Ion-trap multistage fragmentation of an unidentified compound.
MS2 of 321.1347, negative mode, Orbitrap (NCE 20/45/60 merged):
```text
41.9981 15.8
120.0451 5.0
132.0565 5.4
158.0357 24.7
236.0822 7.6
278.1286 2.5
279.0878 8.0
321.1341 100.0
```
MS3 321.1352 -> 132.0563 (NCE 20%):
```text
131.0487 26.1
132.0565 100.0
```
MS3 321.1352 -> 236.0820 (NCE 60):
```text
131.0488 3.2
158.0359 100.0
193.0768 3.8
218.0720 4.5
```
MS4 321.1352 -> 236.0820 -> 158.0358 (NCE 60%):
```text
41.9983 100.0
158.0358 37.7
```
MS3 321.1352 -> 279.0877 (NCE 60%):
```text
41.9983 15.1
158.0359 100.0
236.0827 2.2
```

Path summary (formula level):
C18H17N4O2- -(C11H11NO2)-> C7H6N3-
C18H17N4O2- -(C4H7NO)-> C14H10N3O- -(C6H6)-> C8H4N3O-
C18H17N4O2- -(C3H6)-> C15H11N4O2-
- Precursor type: [M-H]-
- Provide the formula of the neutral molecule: C18H18N4O2
- Likely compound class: Organoheterocyclic compounds / Benzimidazoles
- What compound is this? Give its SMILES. CCCn1c(NC(=O)c2cccc(C(N)=O)c2)nc2ccccc21
- Compound: Takinib
